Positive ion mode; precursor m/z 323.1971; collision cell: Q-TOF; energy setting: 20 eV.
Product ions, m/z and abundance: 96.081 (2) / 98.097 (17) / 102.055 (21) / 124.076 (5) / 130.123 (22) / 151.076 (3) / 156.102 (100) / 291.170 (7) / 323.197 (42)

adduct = [M+H]+
neutral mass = 322.1893
fragments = 156.102 C8H14NO2+, 130.123 C7H16NO+, 98.097 C6H12N+
formula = C17H26N2O4
rdbe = 6
groups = phenol; methoxy; urea; benzene ring
smiles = COc1cc(CCNC(=O)N2CCCC(OC)CC2)ccc1O
